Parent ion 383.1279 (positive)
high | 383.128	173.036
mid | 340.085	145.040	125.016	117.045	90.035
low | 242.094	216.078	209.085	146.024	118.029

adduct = [M+H]+
formula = C20H19ClN4O2
fragments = 340.085 C18H15ClN3O2+; 145.040 C8H5N2O+; 125.016 C7H6Cl+; 117.045 C7H5N2+; 90.035 C6H4N+
diagnostic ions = 125.016 = chlorobenzyl
rdbe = 13
groups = amide; tertiary amine; benzene ring; piperazine; aryl chloride
smiles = c1c(Cl)cccc1CN1CCN(C(=O)c2ccc(-c3ncon3)cc2)CC1
instrument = Bruker timsTOF Pro 2
collision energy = stepped 20/40/60 eV
ccs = 200.8
